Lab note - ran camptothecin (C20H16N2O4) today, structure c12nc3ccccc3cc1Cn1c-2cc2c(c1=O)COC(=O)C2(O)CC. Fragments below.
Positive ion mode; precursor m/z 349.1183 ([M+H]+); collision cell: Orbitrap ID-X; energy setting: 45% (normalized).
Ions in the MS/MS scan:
major (>30%) at m/z 220.0996 [C15H12N2+]	248.0943 [C16H12N2O+]	249.1022 [C16H13N2O+]	305.1286 [C19H17N2O2+].
moderate (5-30%) at m/z 57.0334 [C3H5O+]	136.0618	168.0682	169.0759	181.0761	206.0963	219.0919 [C15H11N2+]	221.1074 [C15H13N2+]	246.0786 [C16H10N2O+]	247.0865 [C16H11N2O+]	259.1229 [C18H15N2+]	275.1179 [C18H15N2O+]	277.1339 [C18H17N2O+]	303.1128 [C19H15N2O2+]	320.0790 [C18H12N2O4+].
